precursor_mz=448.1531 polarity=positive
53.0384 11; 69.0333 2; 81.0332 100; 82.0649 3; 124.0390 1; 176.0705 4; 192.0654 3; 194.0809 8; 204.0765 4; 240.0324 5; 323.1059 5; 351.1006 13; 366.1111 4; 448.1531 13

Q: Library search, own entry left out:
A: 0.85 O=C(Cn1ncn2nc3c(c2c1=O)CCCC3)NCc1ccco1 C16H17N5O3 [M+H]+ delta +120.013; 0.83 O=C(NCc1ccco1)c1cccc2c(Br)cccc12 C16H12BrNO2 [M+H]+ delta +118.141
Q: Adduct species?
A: [M+H]+
Q: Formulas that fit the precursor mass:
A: C21H25N3O6S (-1.3 ppm), C17H28ClF2NO8 (-3.0 ppm), C14H30N3O9PS (+4.0 ppm); 109 CHNOPSFCl formulas within 5 ppm
Q: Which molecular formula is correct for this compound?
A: C21H25N3O6S
Q: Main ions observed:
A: 351.1006 C16H19N2O5S+, 323.1059 C15H19N2O4S+, 240.0324 C10H10NO4S+, 81.0332 C5H5O+, 53.0384 C4H5+
Q: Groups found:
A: amide; lactam; sulfonamide; benzene ring; piperidine; furan
Q: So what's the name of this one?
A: 1-[(2-ETHYL-3-OXO-3,4-DIHYDRO-2H-1,4-BENZOXAZIN-6-YL)SULFONYL]-N-[(FURAN-2-YL)METHYL]PIPERIDINE-4-CARBOXAMIDE
Q: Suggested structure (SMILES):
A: CCC1Oc2ccc(S(=O)(=O)N3CCC(C(=O)NCc4ccco4)CC3)cc2NC1=O
Q: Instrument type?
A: Orbitrap ID-X
Q: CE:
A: NCE 15/20/30/60 merged
